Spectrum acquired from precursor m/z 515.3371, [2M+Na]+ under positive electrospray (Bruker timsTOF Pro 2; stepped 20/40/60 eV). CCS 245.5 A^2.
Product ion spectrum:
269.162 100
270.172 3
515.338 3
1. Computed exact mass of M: 246.1732
2. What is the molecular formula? C15H22N2O
3. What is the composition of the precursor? C30H44N4NaO2+
4. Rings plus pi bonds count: 6
